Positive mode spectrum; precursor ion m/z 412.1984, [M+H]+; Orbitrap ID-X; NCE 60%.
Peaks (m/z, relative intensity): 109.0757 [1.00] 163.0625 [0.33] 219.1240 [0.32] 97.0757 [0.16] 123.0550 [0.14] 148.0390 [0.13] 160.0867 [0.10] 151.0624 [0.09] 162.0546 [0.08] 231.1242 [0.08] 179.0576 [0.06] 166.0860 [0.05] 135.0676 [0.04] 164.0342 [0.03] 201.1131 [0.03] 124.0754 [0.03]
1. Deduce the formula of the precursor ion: C21H26N5O4+
2. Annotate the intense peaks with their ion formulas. 231.1242 C12H15N4O+; 219.1240 C11H15N4O+; 179.0576 C9H9NO3+; 162.0546 C9H8NO2+; 148.0390 C8H6NO2+; 123.0550 C6H7N2O+; 109.0757 C6H9N2+; 97.0757 C5H9N2+
3. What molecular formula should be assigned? C21H25N5O4
4. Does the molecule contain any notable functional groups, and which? amide, methoxy, benzene ring, pyrazole, pyrimidine
5. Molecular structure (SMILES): COc1ccc(NC(=O)Cn2c(-n3nc(C)cc3C)nc(C)c(C)c2=O)c(OC)c1
